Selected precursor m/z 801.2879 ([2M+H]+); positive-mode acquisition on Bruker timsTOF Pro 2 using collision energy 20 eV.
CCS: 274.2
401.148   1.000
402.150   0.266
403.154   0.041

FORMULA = C22H19F3N2O2
